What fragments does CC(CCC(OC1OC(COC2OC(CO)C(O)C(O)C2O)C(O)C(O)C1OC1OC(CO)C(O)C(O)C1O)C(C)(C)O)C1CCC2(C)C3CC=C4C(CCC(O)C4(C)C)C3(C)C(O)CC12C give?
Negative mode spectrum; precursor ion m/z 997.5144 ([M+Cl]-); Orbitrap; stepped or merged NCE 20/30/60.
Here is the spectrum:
59.0133	61
71.0133	100
89.0236	51
101.0238	84
113.0237	44
